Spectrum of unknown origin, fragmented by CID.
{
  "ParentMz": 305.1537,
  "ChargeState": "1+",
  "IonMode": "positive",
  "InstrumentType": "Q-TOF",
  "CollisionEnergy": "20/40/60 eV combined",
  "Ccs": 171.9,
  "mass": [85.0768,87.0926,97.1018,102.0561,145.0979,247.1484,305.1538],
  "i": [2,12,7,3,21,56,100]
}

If [M+H]+ is correct, the neutral compound is 305.1537 - 1.0073 = 304.1464 Da.
Formula: C13H24N2O4S, +2.5 ppm, RDBE 3 (one of 29 candidates at 10 ppm).
Formulas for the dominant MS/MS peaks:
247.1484 C11H23N2O2S+, loss of C2H2O2
145.0979 C6H13N2O2+, loss of C7H12O2S
102.0561 C4H8NO2+, loss of C9H17NO2S
97.1018 C7H13+, loss of C6H12N2O4S
87.0926 C4H11N2+, loss of C9H14O4S
Our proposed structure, O=C(CO)N1CCN(S(=O)(=O)CC2CCCCC2)CC1, matches the formula C13H24N2O4S.
Isomers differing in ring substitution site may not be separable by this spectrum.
